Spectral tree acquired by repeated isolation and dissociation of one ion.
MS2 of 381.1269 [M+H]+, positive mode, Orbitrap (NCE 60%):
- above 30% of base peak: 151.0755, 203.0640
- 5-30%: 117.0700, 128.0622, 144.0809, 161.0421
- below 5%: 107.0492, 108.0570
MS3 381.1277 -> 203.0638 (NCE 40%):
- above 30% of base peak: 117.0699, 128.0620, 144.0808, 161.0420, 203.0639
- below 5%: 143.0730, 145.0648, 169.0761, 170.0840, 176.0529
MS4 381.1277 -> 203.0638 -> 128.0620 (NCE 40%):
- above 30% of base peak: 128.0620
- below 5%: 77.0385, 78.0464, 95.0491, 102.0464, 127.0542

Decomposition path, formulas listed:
C21H21N2O3S+ -(C10H10O3)-> C11H11N2S+
FORMULA: C21H20N2O3S
CLASS: Naphthothiazoles
SMILES: C1Cc2sc(NC(=O)Cc3ccc(OC)c(OC)c3)nc2-c2ccccc21
